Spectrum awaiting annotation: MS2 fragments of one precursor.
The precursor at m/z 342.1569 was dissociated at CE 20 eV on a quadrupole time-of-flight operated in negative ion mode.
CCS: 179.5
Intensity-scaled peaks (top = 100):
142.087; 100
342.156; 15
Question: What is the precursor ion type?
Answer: [M-H]-
Question: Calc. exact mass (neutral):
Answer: 343.1644
Question: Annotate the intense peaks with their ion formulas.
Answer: 142.087 C7H12NO2-
Question: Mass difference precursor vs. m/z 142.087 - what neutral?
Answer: C10H8N4O
Question: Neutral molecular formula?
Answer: C17H21N5O3
Question: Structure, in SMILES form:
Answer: O=C(Nc1cnn(Cc2cccnc2)c1)NC1CCC(C(=O)O)CC1
